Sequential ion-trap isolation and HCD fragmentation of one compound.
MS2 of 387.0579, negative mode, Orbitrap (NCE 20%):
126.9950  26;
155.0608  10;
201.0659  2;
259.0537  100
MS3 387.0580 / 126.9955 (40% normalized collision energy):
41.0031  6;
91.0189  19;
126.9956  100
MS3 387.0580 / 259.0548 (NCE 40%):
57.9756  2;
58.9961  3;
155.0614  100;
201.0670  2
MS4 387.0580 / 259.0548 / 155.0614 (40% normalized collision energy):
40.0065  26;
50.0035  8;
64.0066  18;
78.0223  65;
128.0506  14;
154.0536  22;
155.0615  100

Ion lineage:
C19H16ClN2O3S-, minus C13H12N2O2S gives C6H4ClO-
C19H16ClN2O3S-, minus C6H5ClO gives C13H11N2O2S-, minus C3H4O2S gives C10H7N2-
adduct: [M-H]-
formula: C19H17ClN2O3S
smiles: O=c1[nH]c(SCCOc2ccc(Cl)cc2)nc(O)c1Cc1ccccc1
